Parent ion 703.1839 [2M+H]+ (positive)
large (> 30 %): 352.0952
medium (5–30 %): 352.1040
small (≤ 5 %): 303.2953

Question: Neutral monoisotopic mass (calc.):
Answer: 351.0889
Question: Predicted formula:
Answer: C15H17N3O5S
Question: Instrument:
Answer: Bruker timsTOF Pro 2
Question: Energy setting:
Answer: 20 eV
Question: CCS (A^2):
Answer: 240.4
